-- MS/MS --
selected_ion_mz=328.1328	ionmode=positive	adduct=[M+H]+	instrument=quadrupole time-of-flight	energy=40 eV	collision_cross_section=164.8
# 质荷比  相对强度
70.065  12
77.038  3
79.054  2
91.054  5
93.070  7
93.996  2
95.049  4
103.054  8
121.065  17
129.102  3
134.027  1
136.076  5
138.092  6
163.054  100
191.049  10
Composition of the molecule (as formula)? C14H21N3O4S
Functional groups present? amide, sulfonamide, pyrrolidine, furan
Which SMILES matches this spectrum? CNC(=O)C1CCCN1S(=O)(=O)N1CCCC1c1ccco1
